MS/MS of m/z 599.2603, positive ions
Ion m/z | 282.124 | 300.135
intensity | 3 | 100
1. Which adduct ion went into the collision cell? [2M+H]+
2. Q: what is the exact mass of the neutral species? 299.1270
3. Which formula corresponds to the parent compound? C16H17N3O3
4. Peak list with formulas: 300.135 C16H18N3O3+, 282.124 C16H16N3O2+
5. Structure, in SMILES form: Cn1cc(CC(=O)N2CCc3c(cccc3C(=O)O)C2)cn1
6. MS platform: Bruker timsTOF Pro 2
7. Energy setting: 20 eV
8. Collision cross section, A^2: 231.5
